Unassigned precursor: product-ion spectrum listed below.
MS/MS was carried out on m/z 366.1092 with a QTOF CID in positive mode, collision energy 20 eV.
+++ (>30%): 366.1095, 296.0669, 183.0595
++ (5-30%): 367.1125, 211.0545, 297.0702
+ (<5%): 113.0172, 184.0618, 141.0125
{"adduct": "[M+H]+", "neutral_mass": "365.1010", "precursor_ion": "C17H18F2N3O2S+", "fragments": "296.0669 C13H12F2N3OS+; 113.0172 C4H5N2S+", "formula": "C17H17F2N3O2S", "rdbe": "10", "groups": "amide; benzene ring; thiazole; aryl fluoride", "smiles": "CC(C)C(=O)Nc1nc(CC(=O)N2CCc3c(F)cc(F)cc32)cs1", "name": "N-{4-[2-(4,6-difluoro-2,3-dihydro-1H-indol-1-yl)-2-oxoethyl]-1,3-thiazol-2-yl}-2-methylpropanamide"}
